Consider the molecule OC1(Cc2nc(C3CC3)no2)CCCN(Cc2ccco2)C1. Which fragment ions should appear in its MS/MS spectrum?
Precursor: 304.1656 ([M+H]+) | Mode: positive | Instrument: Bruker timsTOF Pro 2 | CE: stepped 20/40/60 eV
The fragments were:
[81.034,100%] C5H5O+,[176.108,3%] C11H14NO+,[180.103,9%] C10H14NO2+,[222.122,4%] C11H16N3O2+,[286.156,14%] C16H20N3O2+,[304.166,97%] C16H22N3O3+
CCS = 171.5
